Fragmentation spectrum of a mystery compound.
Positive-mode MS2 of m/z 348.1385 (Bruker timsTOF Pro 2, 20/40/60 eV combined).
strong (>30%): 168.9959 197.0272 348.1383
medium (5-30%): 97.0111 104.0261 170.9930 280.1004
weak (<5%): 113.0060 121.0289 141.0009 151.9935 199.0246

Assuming [M+H]+, subtracting the adduct gives 348.1385 - 1.0073 = 347.1312 Da for the neutral.
Elemental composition C17H21N3O3S (+2.5 ppm, RDBE 9), picked from 73 formulas within 10 ppm.
Assign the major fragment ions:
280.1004 C14H18NO3S+, loss of C3H4N2
197.0272 C9H9O3S+, loss of C8H13N3
168.9959 C7H5O3S+, loss of C10H17N3
141.0009 C6H5O2S+, loss of C11H17N3O
113.0060 C5H5OS+, loss of C12H17N3O2
97.0111 C5H5S+, loss of C12H17N3O3
Interpreted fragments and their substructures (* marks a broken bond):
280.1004 *C1CCCN(C(=O)c2ccccc2S(=O)(=O)CC)C1
197.0272 *C(=O)c1ccccc1S(=O)(=O)CC
168.9959 *C(=O)c1ccccc1S(*)(=O)=O
141.0009 *c1ccccc1S(*)(=O)=O
Structure: O=C(c1ccccc1S(=O)(=O)CC)N1CCCC(n2cccn2)C1 (C17H21N3O3S).
